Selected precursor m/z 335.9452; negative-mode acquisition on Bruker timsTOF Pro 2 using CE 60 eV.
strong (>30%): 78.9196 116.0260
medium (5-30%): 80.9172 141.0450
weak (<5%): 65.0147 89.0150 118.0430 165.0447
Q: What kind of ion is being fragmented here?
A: [M-H]-
Q: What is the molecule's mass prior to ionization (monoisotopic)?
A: 336.9521
Q: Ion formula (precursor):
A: C12H7BrN3O2S-
Q: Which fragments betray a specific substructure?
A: 78.9196 = bromide
Q: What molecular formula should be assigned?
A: C12H8BrN3O2S
Q: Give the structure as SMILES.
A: N#Cc1cccnc1NS(=O)(=O)c1ccccc1Br
